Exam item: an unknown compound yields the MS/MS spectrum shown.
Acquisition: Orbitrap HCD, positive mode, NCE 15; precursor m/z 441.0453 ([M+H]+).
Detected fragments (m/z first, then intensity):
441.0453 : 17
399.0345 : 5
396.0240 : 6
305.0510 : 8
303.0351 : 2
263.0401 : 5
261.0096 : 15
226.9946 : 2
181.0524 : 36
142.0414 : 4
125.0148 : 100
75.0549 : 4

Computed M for [M+H]+: 441.0453 - 1.0073 = 440.0380
Taking C17H17ClN4O4S2 from the 180 candidates at 5 ppm (+0.1 ppm error, RDBE 11).
My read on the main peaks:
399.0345 C15H16ClN4O3S2+, loss of C2H2O
261.0096 C9H10ClN2O3S+, loss of C8H8N2OS
181.0524 C9H10ClN2+, loss of C8H8N2O4S2
142.0414 C7H9ClN+, loss of C10H9N3O4S2
125.0148 C7H6Cl+, loss of C10H12N4O4S2; chlorobenzyl
75.0549 C2H7N2O+, loss of C15H11ClN2O3S2
It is N-[(2-CHLOROPHENYL)METHYL]-2-[2-METHYL-5-(5-METHYL-1,2,4-OXADIAZOL-3-YL)THIOPHENE-3-SULFONAMIDO]ACETAMIDE, C17H17ClN4O4S2; SMILES string c1cccc(Cl)c1CNC(=O)CNS(=O)(=O)c1cc(-c2noc(C)n2)sc1C.
